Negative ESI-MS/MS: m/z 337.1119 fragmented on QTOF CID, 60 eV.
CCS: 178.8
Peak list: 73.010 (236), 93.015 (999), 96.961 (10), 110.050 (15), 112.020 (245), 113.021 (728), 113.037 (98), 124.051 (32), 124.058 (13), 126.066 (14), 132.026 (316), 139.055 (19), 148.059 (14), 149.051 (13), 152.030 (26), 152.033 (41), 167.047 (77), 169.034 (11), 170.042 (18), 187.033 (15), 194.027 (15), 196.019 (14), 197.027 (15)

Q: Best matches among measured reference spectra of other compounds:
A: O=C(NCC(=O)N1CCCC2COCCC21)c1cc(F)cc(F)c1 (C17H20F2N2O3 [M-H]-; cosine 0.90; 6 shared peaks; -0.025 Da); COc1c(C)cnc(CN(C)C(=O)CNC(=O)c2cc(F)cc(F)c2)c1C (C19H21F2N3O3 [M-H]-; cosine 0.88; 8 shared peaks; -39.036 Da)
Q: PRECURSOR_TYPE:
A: [M-H]-
Q: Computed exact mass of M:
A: 338.1190
Q: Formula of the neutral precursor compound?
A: C15H16F2N4O3
Q: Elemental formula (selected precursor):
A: C15H15F2N4O3-
Q: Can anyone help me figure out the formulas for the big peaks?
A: 152.033 C8H4F2N-, 132.026 C8H3FN-, 124.051 C5H6N3O-, 113.021 C6H3F2-, 93.015 C6H2F-
Q: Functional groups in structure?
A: amide; benzene ring; aryl fluoride
Q: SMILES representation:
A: Cc1noc(C(C)N(C)C(=O)CNC(=O)c2cc(F)cc(F)c2)n1
